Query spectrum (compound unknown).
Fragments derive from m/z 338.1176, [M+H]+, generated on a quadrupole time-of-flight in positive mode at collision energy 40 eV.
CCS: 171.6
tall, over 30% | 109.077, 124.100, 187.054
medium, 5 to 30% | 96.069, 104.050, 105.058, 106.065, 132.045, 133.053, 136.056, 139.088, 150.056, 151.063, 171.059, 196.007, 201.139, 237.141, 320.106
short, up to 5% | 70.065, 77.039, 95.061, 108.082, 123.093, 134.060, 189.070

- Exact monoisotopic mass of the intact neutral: 337.1096
- Parent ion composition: C15H20N3O4S+
- Note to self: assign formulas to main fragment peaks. 132.045 C8H6NO+, 124.100 C7H12N2+, 109.077 C6H9N2+
- Which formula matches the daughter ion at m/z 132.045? C8H6NO+
- Mass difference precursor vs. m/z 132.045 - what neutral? C7H14N2O3S
- Determine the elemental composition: C15H19N3O4S
- Compute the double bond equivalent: 8
- Does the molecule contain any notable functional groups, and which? carboxylic acid; aniline nitrogen; sulfonamide; benzene ring; pyrazole
- Any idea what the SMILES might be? CCn1nc(C)c(S(=O)(=O)Nc2ccc(C)c(C(=O)O)c2)c1C
- Structure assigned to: 5-(1-ethyl-3,5-dimethyl-1H-pyrazole-4-sulfonamido)-2-methylbenzoic acid
